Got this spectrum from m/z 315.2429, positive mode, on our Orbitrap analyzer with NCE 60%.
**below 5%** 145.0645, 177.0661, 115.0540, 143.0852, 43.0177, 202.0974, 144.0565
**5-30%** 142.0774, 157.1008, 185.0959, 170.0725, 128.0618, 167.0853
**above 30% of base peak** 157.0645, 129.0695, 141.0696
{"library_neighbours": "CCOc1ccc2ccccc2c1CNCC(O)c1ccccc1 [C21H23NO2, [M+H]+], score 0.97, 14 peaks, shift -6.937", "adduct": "[M+H]+", "neutral_mass": "314.2358", "formula": "C20H30N2O", "smiles": "CCOc1ccc2ccccc2c1CNCCCN(CC)CC"}
